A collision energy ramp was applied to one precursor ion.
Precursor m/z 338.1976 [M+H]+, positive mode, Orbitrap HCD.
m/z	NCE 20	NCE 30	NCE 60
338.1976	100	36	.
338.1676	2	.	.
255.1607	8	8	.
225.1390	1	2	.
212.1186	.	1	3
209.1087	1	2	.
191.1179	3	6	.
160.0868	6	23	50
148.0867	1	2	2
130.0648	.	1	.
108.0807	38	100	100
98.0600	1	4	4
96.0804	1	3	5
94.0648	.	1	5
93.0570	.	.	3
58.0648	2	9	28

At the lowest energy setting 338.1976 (C19H24N5O+) is the base peak; at the highest, 108.0807 (C7H10N+) is.
Major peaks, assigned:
160.0868 C9H10N3+, 108.0807 C7H10N+, 58.0648 C3H8N+
State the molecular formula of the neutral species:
C19H23N5O
Can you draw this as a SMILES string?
Cc1cc(CN2CC3CN(c4nc5ccccc5n4C)CC3C2)no1
